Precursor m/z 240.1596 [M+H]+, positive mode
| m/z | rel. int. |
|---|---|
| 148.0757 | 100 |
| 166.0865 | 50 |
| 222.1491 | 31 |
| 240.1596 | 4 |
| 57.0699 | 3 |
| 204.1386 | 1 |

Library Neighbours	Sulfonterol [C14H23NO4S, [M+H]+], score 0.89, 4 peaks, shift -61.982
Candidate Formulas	C13H21NO3 (+0.8 ppm), C11H23F2NS (+1.7 ppm), C10H22FNO4 (-4.0 ppm), C8H22ClN5O (+4.3 ppm); 5 CHNOPSFCl formulas within 5 ppm
Formula	C13H21NO3
Precursor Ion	C13H22NO3+
Class	Benzenoids > Benzene and substituted derivatives > Benzyl alcohols
Smiles	OCc1cc(C(O)CNC(C)(C)C)ccc1O
Name	Salbutamol
Instrument	Orbitrap ID-X
Collision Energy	NCE 20
